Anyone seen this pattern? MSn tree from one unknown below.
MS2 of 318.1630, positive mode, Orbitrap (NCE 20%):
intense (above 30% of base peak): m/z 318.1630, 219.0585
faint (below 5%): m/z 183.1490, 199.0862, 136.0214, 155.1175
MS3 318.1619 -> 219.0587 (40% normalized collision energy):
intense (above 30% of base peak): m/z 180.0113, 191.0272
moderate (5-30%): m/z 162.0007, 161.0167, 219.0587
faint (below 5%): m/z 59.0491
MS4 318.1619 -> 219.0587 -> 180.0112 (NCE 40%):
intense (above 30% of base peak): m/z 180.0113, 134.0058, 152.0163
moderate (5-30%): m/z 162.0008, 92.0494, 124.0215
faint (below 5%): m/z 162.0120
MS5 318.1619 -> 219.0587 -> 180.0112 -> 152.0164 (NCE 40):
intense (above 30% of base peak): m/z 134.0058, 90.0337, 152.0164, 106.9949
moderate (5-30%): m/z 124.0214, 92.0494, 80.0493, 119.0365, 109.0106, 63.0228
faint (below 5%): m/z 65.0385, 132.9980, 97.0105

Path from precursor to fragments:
C17H24N3OS+ -(C6H13N)-> C11H11N2OS+
Ionization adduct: [M+H]+
What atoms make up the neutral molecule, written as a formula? C17H23N3OS
Proposed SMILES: O=C(NCCCNC1CCCCC1)c1nc2ccccc2s1
